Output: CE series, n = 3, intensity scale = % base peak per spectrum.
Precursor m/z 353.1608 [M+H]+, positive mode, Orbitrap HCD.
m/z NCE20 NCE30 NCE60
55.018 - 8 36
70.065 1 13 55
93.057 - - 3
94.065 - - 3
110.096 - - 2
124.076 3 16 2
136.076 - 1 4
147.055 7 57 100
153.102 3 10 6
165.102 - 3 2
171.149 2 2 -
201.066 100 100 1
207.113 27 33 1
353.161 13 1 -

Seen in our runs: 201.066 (C11H9N2O2+) tops the low-energy scan, 147.055 (C8H7N2O+) tops the high-energy scan.
Question: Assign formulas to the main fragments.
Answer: 207.113 C11H15N2O2+; 201.066 C11H9N2O2+; 153.102 C8H13N2O+; 147.055 C8H7N2O+; 124.076 C7H10NO+; 70.065 C4H8N+; 55.018 C3H3O+
Question: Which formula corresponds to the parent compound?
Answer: C19H20N4O3
Question: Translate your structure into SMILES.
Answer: Cc1cc(C2CCCN2C(=O)CCn2cnc3ccccc3c2=O)no1
